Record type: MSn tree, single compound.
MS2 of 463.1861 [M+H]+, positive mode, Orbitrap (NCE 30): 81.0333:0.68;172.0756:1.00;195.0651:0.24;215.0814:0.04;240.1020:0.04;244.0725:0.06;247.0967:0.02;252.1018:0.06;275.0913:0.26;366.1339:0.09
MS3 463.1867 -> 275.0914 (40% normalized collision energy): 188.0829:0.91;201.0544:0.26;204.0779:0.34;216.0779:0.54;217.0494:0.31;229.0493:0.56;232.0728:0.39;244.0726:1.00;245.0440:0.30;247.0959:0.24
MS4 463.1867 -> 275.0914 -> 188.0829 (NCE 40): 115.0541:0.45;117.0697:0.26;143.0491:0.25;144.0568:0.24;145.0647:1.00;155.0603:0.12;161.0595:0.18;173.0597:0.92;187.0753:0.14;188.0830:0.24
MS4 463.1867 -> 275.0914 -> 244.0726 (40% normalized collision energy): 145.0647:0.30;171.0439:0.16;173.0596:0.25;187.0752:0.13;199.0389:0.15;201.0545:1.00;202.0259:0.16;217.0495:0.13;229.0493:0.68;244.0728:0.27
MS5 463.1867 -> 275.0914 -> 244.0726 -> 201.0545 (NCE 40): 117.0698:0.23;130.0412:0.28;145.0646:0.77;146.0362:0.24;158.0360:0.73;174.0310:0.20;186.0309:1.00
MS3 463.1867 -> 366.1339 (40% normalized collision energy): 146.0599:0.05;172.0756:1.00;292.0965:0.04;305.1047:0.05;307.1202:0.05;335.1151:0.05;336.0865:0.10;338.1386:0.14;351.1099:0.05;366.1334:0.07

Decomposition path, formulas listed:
C26H27N2O6+ -(C11H12N2O)-> C15H15O5+ -(CH3O)-> C14H12O4+ -(C2H3O)-> C12H9O3+
C26H27N2O6+ -(C5H7NO)-> C21H20NO5+
Question: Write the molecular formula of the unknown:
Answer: C26H26N2O6
Question: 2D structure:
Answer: COc1cc(C(=O)N(Cc2ccco2)Cc2cc3ccc(C)cc3[nH]c2=O)cc(OC)c1OC
